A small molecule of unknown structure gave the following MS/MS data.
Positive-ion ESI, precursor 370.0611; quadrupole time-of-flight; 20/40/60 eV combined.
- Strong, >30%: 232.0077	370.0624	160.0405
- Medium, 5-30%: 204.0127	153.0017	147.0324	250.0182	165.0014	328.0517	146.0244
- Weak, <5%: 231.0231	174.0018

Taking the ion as [M+H]+, the neutral mass is 370.0611 - 1.0073 = 369.0538 Da.
A 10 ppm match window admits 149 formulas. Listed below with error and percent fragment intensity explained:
C15H9FN7O2P -0.3 ppm, 100%
C10H10F3N5O7 +1.6 ppm, 100%
C16H11N5O4S +1.8 ppm, 100%
C11H6F3N9O3 -2.0 ppm, 100%
Equally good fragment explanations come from C16H11N5O4S and C10H10F3N5O7. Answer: C16H11N5O4S, with +1.8 ppm error and RDBE 14.
Explained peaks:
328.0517 C14H10N5O3S+, loss of C2H2O
204.0127 C10H6NO2S+, loss of C6H6N4O2
174.0018 C9H4NOS+, loss of C7H8N4O3
The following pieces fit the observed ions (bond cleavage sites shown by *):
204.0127 *c1csc(-c2ccc3c(c2)OCO3)n1
Note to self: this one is Cc1nc(Cc2noc(-c3csc(-c4ccc5c(c4)OCO5)n3)n2)no1, C16H11N5O4S.
